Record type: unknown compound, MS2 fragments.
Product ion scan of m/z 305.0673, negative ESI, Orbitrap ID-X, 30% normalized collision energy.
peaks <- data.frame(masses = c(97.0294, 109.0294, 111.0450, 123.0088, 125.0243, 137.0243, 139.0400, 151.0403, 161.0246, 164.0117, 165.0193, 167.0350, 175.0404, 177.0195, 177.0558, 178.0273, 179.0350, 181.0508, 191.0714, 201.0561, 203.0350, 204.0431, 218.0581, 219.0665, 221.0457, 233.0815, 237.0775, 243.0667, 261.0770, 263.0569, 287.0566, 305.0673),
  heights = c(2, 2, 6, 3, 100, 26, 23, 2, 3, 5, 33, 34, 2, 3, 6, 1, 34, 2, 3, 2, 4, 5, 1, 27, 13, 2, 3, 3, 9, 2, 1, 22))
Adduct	[M-H]-
Formula	C15H14O7
Np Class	Shikimates and Phenylpropanoids / Flavonoids / Flavan-3-ols
Smiles	Oc1cc(O)c2c(c1)OC(c1cc(O)c(O)c(O)c1)C(O)C2
Name	(+)-Gallocatechin
